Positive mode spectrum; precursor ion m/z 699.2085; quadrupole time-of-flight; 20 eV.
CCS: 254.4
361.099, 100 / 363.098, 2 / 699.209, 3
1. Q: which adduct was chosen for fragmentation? [2M+Na]+
2. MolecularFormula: C19H18N2O2S
